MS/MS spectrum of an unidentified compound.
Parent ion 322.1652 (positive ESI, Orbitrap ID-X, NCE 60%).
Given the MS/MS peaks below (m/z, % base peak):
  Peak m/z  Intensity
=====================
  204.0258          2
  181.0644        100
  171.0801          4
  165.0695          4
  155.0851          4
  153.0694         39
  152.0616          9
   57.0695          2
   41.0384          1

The [M+H]+ assignment implies a neutral mass of 322.1652 - 1.0073 = 321.1579 Da.
Note: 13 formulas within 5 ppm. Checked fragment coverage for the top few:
C18H19N5O -3.2 ppm, 99%
C10H21ClFN9 -4.1 ppm, 91%
C11H24N5O4P +4.1 ppm, 99%
Parsimony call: C18H19N5O (-3.2 ppm, RDBE 12) beats C11H24N5O4P, which covers the fragments equally but needs more heteroatom kinds.
Reading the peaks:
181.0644 C13H9O+, loss of C5H11N5
165.0695 C13H9+, loss of C5H11N5O
155.0851 C12H11+, loss of C6H9N5O
153.0694 C12H9+, loss of C6H11N5O
152.0616 C12H8+, loss of C6H12N5O
For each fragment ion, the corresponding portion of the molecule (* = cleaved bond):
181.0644 *C(=O)c1ccc(-c2ccccc2)cc1
155.0851 *c1ccc(-c2ccccc2)cc1
153.0694 *c1ccc(-c2ccccc2)cc1
152.0616 *c1ccc(-c2ccccc2)cc1
Formula C18H19N5O - structure c1cccc(-c2ccc(C(=O)Nc3nnn(CCCC)n3)cc2)c1.
